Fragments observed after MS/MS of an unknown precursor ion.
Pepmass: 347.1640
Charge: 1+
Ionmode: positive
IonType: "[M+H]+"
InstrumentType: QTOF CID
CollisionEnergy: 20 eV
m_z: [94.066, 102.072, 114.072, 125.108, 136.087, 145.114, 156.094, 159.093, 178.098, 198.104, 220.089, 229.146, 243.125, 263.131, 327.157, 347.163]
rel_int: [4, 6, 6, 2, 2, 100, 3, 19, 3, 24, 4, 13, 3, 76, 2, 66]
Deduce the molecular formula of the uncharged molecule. C16H19FN6O2. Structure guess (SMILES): Cc1nc(CN2CC(F)CC2CN(C)C(=O)c2cc(C#N)c[nH]2)no1.
